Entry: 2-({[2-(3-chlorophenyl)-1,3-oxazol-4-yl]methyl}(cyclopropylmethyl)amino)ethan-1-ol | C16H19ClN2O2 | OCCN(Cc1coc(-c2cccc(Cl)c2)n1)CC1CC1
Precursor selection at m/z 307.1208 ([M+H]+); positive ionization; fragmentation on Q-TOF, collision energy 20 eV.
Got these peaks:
```
114.092 3 [C6H12NO+];
137.016 9;
164.027 11 [C9H7ClN+];
192.022 66 [C10H7ClNO+];
234.068 4 [C13H13ClNO+];
235.064 6 [C12H12ClN2O+];
253.074 27 [C12H14ClN2O2+];
265.075 4 [C13H14ClN2O2+];
307.121 100 [C16H20ClN2O2+]
```
CCS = 173.8
